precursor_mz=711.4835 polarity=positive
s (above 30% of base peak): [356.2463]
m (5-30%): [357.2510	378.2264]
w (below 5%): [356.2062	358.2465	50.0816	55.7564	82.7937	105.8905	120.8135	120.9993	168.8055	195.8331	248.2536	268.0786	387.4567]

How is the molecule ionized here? [2M+H]+. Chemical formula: C20H29N5O. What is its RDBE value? 9. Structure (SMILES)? Cc1cccc(C(NC(=O)N2CCCC(n3cncn3)C2)C(C)(C)C)c1. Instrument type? Bruker timsTOF Pro 2. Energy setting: 20 eV. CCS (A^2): 252.9.
